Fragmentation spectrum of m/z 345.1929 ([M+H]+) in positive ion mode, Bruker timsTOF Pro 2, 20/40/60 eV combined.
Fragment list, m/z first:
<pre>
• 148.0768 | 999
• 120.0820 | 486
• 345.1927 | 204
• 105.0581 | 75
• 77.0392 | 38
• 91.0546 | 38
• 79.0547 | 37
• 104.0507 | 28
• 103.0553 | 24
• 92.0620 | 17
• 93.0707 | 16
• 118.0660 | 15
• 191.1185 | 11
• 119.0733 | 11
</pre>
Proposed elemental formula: C18H24N4O3
Please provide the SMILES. CC(C)c1nnc(C2CN(C(=O)c3cccc(N(C)C)c3)CCO2)o1
